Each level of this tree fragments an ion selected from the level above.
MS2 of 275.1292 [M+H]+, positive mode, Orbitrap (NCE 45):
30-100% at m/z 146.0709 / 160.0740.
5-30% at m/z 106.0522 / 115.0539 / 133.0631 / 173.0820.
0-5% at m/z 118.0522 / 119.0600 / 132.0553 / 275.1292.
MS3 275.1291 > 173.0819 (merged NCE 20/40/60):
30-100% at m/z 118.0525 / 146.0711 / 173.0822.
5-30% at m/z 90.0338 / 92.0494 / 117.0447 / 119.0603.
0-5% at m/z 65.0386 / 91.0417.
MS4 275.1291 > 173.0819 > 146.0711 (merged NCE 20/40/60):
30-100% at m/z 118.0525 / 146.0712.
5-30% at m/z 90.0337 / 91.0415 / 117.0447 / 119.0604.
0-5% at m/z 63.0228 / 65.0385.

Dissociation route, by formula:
C17H15N4+ -(C8H6)-> C9H9N4+ -(CHN)-> C8H8N3+
{"formula": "C17H14N4", "name": "N-(3-phenylprop-2-yn-1-yl)-4-(1H-1,2,4-triazol-1-yl)aniline", "smiles": "C(#Cc1ccccc1)CNc1ccc(-n2cncn2)cc1"}
